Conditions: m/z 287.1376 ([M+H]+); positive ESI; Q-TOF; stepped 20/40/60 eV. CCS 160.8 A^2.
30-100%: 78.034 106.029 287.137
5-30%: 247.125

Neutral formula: C14H17F3N2O. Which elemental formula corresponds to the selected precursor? C14H18F3N2O+. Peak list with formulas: 247.125 C14H16FN2O+, 106.029 C6H4NO+, 78.034 C5H4N+. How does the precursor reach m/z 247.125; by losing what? F2H2. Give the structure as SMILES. CCCC1(C(F)(F)F)CCCN1C(=O)c1ccccn1.
